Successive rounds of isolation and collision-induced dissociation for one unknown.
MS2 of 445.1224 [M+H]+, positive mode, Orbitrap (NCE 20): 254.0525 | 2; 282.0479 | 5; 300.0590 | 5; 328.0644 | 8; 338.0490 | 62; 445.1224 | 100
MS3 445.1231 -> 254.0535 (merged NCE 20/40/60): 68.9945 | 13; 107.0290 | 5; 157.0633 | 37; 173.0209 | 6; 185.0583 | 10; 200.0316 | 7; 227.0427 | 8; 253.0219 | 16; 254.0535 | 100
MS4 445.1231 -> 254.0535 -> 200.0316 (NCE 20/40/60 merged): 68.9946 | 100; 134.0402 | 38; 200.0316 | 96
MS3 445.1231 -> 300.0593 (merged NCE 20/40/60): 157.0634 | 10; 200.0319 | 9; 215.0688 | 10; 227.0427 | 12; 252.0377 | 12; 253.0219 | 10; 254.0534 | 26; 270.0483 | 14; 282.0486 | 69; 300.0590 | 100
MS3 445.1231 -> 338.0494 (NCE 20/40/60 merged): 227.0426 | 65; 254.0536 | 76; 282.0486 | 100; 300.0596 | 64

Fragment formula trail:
C20H16F3N6O3+ -(C7H9N)-> C13H7F3N5O3+
formula	C20H15F3N6O3
smiles	CN(C(=O)Cn1cnc2c(nnn2-c2ccc(OC(F)(F)F)cc2)c1=O)c1ccccc1
